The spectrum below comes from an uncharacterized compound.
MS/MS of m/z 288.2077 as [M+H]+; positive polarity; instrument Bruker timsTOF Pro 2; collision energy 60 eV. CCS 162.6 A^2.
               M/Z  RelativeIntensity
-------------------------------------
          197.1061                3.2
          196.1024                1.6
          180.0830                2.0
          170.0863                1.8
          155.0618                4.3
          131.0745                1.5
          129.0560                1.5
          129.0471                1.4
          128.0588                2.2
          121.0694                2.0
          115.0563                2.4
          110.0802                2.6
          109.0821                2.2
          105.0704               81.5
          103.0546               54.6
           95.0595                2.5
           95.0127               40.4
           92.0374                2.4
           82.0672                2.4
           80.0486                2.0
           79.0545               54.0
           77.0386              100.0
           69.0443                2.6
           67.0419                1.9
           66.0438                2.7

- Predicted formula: C17H25N3O
- What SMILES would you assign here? COCc1cccc(CNCc2c[nH]nc2C(C)(C)C)c1
